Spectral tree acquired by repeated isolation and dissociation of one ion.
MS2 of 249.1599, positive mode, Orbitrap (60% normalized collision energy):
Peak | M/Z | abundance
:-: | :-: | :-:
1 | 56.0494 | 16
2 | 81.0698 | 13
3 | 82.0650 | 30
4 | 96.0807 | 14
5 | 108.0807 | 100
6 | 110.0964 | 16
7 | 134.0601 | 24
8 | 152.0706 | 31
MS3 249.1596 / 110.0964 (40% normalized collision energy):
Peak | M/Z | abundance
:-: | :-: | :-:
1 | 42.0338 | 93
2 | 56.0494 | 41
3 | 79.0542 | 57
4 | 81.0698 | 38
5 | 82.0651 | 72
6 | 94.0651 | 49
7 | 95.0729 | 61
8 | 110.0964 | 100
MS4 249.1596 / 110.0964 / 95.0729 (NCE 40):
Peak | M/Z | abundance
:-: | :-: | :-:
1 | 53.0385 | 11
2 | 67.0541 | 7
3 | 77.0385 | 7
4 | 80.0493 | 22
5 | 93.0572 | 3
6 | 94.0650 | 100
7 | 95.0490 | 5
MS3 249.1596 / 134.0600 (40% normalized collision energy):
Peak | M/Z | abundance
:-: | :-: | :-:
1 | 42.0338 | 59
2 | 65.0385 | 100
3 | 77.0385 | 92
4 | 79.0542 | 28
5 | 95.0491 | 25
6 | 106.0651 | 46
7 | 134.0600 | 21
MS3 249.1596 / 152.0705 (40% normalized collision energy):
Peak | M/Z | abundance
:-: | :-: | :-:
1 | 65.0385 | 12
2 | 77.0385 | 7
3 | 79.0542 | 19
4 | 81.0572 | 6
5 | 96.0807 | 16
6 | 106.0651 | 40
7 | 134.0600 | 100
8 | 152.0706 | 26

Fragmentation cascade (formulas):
C14H21N2O2+, minus C7H9NO2 gives C7H12N+, minus CH3 gives C6H9N+
C14H21N2O2+, minus C6H13NO gives C8H8NO+
C14H21N2O2+, minus C6H11N gives C8H10NO2+
ADDUCT	[M+H]+
FORMULA	C14H20N2O2
SMILES	C1CC2CCN1CC2n1c(C)cc(C(=O)O)c1C
